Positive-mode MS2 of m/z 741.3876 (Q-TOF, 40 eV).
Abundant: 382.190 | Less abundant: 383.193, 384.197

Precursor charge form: [2M+Na]+. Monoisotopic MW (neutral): 359.1998. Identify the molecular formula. C23H25N3O. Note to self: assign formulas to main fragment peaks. 382.190 C23H25N3NaO+.
